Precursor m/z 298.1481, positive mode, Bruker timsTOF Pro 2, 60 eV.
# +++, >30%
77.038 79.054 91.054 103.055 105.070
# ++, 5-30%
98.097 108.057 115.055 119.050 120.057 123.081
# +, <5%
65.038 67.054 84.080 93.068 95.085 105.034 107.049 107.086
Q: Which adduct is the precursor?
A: [M+H]+
Q: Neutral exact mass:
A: 297.1399
Q: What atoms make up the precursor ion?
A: C15H24NO3S+
Q: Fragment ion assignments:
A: 91.054 C7H7+, 79.054 C6H7+, 77.038 C6H5+
Q: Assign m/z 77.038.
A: C6H5+
Q: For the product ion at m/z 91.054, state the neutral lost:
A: C8H17NO3S
Q: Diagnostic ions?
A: 84.080 = tetrahydropyridinium (piperidine type); 77.038 = phenyl
Q: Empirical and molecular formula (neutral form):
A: C15H23NO3S
Q: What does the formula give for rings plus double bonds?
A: 5
Q: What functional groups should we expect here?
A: methoxy; sulfonamide; benzene ring; piperidine
Q: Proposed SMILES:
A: COc1cc(C)c(C)cc1S(=O)(=O)N1CCC(C)CC1
Q: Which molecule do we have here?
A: 1-(2-methoxy-4,5-dimethylbenzenesulfonyl)-4-methylpiperidine
